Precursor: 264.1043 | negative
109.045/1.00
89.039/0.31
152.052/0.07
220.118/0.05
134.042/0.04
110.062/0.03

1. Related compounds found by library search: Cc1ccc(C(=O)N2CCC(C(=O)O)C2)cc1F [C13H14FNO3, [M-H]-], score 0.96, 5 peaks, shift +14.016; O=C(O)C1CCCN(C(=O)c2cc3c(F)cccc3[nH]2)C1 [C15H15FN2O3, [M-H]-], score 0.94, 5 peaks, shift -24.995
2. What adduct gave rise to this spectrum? [M-H]-
3. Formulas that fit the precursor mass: C14H16FNO3 (+0.6 ppm), C8H17FN5O2P (+4.5 ppm), C7H13F2N7O2 (+6.4 ppm), C14H19NO2S (-7.8 ppm), C12H13F2N5 (-8.8 ppm); 17 CHNOPSFCl formulas within 10 ppm
4. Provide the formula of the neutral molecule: C14H16FNO3
5. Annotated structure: Cc1ccc(C(=O)N2CCC(C)(C(=O)O)C2)cc1F
6. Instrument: Bruker timsTOF Pro 2
7. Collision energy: 40 eV
8. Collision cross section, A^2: 166.5
